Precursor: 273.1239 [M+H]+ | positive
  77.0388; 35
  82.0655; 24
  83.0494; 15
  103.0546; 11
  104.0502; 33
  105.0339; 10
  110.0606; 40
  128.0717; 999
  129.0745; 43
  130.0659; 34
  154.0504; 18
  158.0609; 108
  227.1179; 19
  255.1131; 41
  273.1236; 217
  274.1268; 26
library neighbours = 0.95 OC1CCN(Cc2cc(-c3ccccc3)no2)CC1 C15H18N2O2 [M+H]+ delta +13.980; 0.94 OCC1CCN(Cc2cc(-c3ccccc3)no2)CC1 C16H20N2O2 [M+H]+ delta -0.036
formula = C15H16N2O3
precursor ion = C15H17N2O3+
neutral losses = H2O (water) to 255.1131
smiles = O=C(O)C1CCN(Cc2cc(-c3ccccc3)no2)C1
name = 1-[(3-phenyl-1,2-oxazol-5-yl)methyl]pyrrolidine-3-carboxylic acid
instrument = Bruker timsTOF Pro 2
collision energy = 20/40/60 eV combined
ccs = 169.3
